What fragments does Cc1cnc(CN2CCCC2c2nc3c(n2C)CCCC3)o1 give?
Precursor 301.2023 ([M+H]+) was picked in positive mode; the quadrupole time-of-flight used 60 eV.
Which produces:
strong (>30%): 137.108 96.044
medium (5-30%): 189.139 177.139 161.108 149.107 146.084 109.076 95.060 79.054 70.065
weak (<5%): 175.123 135.092 133.077 110.097 82.065
CCS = 172.7
